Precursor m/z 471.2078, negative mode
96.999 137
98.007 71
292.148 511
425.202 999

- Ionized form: [M+HCOO]-
- Which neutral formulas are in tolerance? C23H30N4O2S (+1.5 ppm), C18H33F6O2P (-6.2 ppm), C17H28FN8O2P (+9.2 ppm), C23H33F2O3P (-9.2 ppm); 115 CHNOPSFCl formulas within 10 ppm
- Chemical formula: C23H30N4O2S
- Main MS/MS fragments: 425.202 C23H29N4O2S-; 292.148 C15H22N3OS-; 98.007 C4H4NS-; 96.999 C4H3NS-
- Neutral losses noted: CH2O2 (formic acid from the adduct) to 425.202
- Inferred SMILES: O=C(NCc1nc(CN2CCN(C(=O)C3CCCCC3)CC2)cs1)c1ccccc1
- MS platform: Bruker timsTOF Pro 2
- Collision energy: 20/40/60 eV combined
- Collision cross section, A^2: 214.3
